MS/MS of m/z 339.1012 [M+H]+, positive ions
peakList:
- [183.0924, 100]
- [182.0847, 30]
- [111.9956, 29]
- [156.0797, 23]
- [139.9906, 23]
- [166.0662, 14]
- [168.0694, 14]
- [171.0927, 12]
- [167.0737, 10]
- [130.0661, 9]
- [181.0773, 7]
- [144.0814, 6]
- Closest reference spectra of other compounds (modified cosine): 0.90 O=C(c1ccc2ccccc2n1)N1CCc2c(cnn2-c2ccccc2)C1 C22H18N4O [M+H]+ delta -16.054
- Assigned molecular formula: C18H15ClN4O
- Annotated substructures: amide, benzene ring, pyridine, pyrazole, aryl chloride
- Exam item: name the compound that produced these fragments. 5-chloro-2-{1-phenyl-1H,4H,5H,6H,7H-pyrazolo[4,3-c]pyridine-5-carbonyl}pyridine
- Elucidated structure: O=C(c1ccc(Cl)cn1)N1CCc2c(cnn2-c2ccccc2)C1
- Instrument: Bruker timsTOF Pro 2
- Collision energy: 40 eV
- CCS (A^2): 183.4
